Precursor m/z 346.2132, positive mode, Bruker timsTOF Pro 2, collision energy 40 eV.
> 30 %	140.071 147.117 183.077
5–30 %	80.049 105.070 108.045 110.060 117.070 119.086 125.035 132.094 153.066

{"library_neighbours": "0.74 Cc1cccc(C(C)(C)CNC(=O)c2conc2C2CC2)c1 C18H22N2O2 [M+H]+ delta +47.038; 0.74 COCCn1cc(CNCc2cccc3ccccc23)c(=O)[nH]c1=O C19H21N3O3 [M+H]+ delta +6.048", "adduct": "[M+H]+", "candidate_formulas": "C19H27N3O3 (+2.0 ppm), C17H29F2N3S (+2.6 ppm), C14H27F4N3O2 (+5.7 ppm); 27 CHNOPSFCl formulas within 10 ppm", "formula": "C19H27N3O3", "fragments": "183.077 C8H11N2O3+, 147.117 C11H15+, 132.094 C10H12+, 119.086 C9H11+, 105.070 C8H9+", "smiles": "COCCn1cc(CNCc2ccc(C(C)(C)C)cc2)c(=O)[nH]c1=O"}
